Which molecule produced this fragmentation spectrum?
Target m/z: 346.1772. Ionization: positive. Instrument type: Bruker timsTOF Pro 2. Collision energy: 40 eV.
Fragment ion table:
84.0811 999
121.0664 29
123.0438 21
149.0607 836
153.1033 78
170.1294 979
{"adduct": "[M+K]+", "fragments": "149.0607 C9H9O2+, 84.0811 C5H10N+", "formula": "C18H29NO3", "rdbe": "5", "groups": "methoxy; secondary amine; benzene ring", "smiles": "C(NCC1CCOC1C(C)C)c1ccc(OC)c(OCC)c1"}
